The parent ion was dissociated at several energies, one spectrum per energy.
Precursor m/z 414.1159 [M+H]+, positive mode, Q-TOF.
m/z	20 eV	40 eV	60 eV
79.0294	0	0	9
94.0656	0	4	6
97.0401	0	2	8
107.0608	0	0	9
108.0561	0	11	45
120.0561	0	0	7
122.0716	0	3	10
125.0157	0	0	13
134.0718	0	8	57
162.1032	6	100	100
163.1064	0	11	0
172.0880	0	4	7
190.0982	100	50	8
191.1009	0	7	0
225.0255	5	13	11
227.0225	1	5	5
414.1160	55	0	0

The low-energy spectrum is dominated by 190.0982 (C10H12N3O+), the high-energy spectrum by 162.1032 (C9H12N3+).
{"fragments": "225.0255 C10H10ClN2S+, 190.0982 C10H12N3O+, 162.1032 C9H12N3+, 134.0718 C7H8N3+, 125.0157 C7H6Cl+, 122.0716 C6H8N3+, 108.0561 C5H6N3+", "formula": "C20H20ClN5OS", "smiles": "O=C(Nc1ncc(Cc2cccc(Cl)c2)s1)C1CCCN(c2cnccn2)C1"}
